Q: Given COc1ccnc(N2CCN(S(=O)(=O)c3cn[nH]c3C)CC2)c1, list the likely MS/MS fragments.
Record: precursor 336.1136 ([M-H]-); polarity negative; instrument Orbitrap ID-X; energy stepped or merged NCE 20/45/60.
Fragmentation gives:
79.9568 2 O3S-
80.0374 26 C4H4N2-
81.0452 2 C4H5N2-
96.0324 22
143.9992 77
174.0336 6 C5H8N3O2S-
336.1138 100 C14H18N5O3S-
